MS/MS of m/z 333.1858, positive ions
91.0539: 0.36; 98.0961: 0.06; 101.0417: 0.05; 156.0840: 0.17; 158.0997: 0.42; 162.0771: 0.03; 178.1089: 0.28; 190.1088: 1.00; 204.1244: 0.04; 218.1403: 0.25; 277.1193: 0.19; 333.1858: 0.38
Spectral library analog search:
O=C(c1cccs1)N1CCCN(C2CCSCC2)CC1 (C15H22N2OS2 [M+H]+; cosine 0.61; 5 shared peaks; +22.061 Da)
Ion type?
[M+H]+
Formula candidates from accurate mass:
C16H24N6S (+0.6 ppm), C20H25FO3 (-0.8 ppm), C23H24O2 (+2.7 ppm), C15H28F4OS (-3.5 ppm), C15H29ClN4S (-4.9 ppm); 17 CHNOPSFCl formulas within 5 ppm
Which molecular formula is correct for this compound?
C16H24N6S
What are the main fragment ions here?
190.1088 C9H12N5+; 158.0997 C8H16NS+; 91.0539 C7H7+
What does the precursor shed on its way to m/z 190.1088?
C7H13NS
Groups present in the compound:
tertiary amine, thioether, imidazole, pyrimidine
Can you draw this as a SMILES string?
Cn1cnc2c(N3CCCN(C4CCSCC4)CC3)ncnc21
Instrument:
Orbitrap ID-X
Energy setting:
NCE 30
